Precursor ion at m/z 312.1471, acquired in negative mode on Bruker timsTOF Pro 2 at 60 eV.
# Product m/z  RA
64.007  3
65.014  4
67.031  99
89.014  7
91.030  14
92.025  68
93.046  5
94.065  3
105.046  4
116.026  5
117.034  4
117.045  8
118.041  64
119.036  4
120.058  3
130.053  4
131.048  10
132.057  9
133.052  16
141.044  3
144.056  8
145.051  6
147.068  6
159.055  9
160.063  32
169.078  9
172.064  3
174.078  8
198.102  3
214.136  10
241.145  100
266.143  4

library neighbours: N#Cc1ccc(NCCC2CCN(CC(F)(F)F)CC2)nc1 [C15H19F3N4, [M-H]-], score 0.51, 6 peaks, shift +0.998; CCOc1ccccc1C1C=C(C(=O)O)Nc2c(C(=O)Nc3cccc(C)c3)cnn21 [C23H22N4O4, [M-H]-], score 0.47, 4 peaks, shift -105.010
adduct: [M-H]-
candidate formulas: C16H19N5O2 (+1.6 ppm), C13H23ClF3N3 (+3.6 ppm), C12H27NO6S (-4.9 ppm), C11H19F4N5O (+5.8 ppm), C13H25F2NO3S (+6.6 ppm); 27 CHNOPSFCl formulas within 10 ppm
formula: C16H19N5O2
precursor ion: C16H18N5O2-
fragments: 241.145 C14H17N4-; 92.025 C4H2N3-; 67.031 C3H3N2-
groups: carboxylic acid, pyrazole
smiles: O=C(O)C1CC2CCC1CN(c1cncc(-n3cccn3)n1)C2
name: 3-[6-(1H-pyrazol-1-yl)pyrazin-2-yl]-3-azabicyclo[3.2.2]nonane-6-carboxylic acid
